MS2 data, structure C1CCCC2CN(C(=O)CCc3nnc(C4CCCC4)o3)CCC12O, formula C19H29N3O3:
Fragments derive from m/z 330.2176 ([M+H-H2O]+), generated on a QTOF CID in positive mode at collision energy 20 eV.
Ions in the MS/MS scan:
SHORT (<5%) at m/z 93.070.
MEDIUM (5-30%) at m/z 121.102; 138.128; 222.123.
TALL (>30%) at m/z 193.098; 210.124; 330.218.
Ion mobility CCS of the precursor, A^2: 190.0
